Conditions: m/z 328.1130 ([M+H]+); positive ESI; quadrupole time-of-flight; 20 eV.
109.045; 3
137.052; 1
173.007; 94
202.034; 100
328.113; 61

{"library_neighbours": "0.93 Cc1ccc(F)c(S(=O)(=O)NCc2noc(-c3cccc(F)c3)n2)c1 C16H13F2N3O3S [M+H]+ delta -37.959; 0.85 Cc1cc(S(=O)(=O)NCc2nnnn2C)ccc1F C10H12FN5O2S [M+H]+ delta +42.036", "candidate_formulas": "C14H15F6NO (-0.2 ppm), C14H18FN3O3S (+1.3 ppm), C25H13N (+2.8 ppm), C10H14FN9OS (+9.5 ppm), C9H16F3N7OS (-9.8 ppm); 56 CHNOPSFCl formulas within 10 ppm", "formula": "C14H18FN3O3S", "diagnostic_ions": "109.045 = fluorobenzyl", "smiles": "Cc1ccc(F)c(S(=O)(=O)NCc2noc(C(C)(C)C)n2)c1", "name": "N-[(5-tert-butyl-1,2,4-oxadiazol-3-yl)methyl]-2-fluoro-5-methylbenzene-1-sulfonamide"}
